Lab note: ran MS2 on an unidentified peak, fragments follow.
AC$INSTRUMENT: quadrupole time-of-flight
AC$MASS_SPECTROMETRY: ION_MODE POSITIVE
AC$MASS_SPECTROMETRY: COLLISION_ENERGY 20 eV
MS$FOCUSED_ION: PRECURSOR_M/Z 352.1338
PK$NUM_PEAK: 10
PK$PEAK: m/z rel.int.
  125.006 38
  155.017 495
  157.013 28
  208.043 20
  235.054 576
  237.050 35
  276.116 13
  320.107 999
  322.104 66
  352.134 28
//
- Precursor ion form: [M+H]+
- From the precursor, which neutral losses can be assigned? CH4O (methanol) to 320.107
- Elemental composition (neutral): C16H21N3O4S
- What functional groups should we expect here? amide; methoxy; morpholine; thiophene
- Structure, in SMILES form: O(C)Cc1ccsc1C(=O)N1CCOCC1c1nnc(C(C)C)o1
- Name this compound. 4-[3-(methoxymethyl)thiophene-2-carbonyl]-3-[5-(propan-2-yl)-1,3,4-oxadiazol-2-yl]morpholine
